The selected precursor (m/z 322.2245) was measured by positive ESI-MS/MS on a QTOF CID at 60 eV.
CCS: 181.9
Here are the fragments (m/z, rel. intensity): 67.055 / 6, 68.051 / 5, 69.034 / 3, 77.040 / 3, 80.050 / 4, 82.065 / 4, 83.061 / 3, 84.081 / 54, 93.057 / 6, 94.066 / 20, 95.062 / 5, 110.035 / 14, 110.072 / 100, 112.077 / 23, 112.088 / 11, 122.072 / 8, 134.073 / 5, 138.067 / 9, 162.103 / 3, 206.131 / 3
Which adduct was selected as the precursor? [M+H]+
Formula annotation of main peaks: 138.067 C6H8N3O+; 122.072 C6H8N3+; 112.088 C5H10N3+; 112.077 C6H10NO+; 110.072 C5H8N3+; 110.035 C4H4N3O+; 94.066 C6H8N+; 84.081 C5H10N+
From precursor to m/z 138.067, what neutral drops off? C10H20N2O
Which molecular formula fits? C16H27N5O2
Rings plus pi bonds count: 6
Report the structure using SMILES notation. C(C)n1cc(NC(=O)C2CCN(C(=O)N(C)C(C)C)CC2)cn1
